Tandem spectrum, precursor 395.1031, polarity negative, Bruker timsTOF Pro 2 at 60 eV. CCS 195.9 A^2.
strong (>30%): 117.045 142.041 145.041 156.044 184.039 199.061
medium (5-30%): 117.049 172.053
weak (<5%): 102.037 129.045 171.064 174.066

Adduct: [M-H]-
Neutral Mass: 396.1102
Precursor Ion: C19H16ClN6O2-
Fragments: 199.061 C10H7N4O-, 145.041 C8H5N2O-, 129.045 C8H5N2-, 117.045 C7H5N2-
Formula: C19H17ClN6O2
Rdbe: 14
Groups: amide, aniline nitrogen, benzene ring, pyrimidine, aryl chloride
Smiles: CNC(=O)c1ccc(NCc2nnc3n(C)c(=O)c4ccccc4n23)cc1Cl
